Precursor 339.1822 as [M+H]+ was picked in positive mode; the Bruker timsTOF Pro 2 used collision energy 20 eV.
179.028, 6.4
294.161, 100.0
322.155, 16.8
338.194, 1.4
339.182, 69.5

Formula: C19H22N4O2
Formula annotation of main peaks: 322.155 C19H20N3O2+, 294.161 C18H20N3O+
Annotation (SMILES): NC(=O)C1CC2CCCCC2N1c1nccc(Oc2ccccc2)n1
